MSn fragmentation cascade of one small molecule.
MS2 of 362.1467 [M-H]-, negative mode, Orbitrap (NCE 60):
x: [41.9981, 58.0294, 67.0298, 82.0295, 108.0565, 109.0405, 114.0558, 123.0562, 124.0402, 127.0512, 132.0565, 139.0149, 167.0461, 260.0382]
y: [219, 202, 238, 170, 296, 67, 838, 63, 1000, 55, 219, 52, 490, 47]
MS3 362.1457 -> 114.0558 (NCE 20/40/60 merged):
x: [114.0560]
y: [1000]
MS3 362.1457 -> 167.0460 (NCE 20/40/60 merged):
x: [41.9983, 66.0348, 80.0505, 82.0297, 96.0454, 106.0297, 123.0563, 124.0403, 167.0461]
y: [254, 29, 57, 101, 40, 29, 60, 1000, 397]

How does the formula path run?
C16H20N5O5- -(C11H12N4O3)-> C5H8NO2-
C16H20N5O5- -(C9H13N3O2)-> C7H7N2O3-
{"formula": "C16H21N5O5", "class": "Organic Polymers / Polypeptides", "smiles": "O=C1CCC(C(=O)NC(Cc2cnc[nH]2)C(=O)N2CCCC2C(=O)O)N1", "name": "Pglu-his-pro"}
